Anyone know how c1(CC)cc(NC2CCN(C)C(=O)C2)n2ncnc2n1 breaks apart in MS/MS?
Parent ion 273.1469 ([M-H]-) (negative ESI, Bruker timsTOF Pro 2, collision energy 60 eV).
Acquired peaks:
83.0353 999
132.0302 138
161.0855 123
147.0672 112
162.0776 105
120.0563 101
173.0816 65
93.0192 61
200.0923 59
146.0713 53
68.0249 44
146.0620 27
CCS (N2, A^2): 170.5
